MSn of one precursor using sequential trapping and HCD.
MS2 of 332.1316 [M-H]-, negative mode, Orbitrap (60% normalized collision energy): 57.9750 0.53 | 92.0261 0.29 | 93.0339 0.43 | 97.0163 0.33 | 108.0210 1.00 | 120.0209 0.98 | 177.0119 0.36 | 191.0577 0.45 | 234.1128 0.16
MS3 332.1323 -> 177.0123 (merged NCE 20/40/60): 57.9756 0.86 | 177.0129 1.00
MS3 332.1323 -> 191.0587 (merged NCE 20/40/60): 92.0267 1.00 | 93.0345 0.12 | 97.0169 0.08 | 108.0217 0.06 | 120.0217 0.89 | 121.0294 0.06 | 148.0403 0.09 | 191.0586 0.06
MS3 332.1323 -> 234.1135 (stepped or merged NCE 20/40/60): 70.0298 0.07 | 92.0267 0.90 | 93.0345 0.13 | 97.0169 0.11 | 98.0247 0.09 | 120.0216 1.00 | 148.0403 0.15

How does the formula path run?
C18H22NO3S- -(C8H13S)-> C10H9NO3-
C18H22NO3S- -(C5H6S)-> C13H16NO3-
Best-fit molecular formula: C18H23NO3S. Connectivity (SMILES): CC(C)Oc1ccc(C(=O)NCC(C)(O)Cc2ccsc2)cc1.
